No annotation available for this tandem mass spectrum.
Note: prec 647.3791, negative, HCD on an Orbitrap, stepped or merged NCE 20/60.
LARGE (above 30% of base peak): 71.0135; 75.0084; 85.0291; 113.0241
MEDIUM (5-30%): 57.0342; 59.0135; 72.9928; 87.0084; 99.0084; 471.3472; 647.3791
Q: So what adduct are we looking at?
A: [M-H]-
Q: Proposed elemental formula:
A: C36H56O10
Q: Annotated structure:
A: CC1(C)CCC2(C(=O)O)CCC3(C)C(=CCC4C5(C)CCC(OC6OC(C(=O)O)C(O)C(O)C6O)C(C)(CO)C5CCC43C)C2C1
Q: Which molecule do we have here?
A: Olean-12-en-28-oic acid, 3-(beta-D-glucopyranuronosyloxy)-23-hydroxy-, (3beta,5xi,9xi,18xi)-
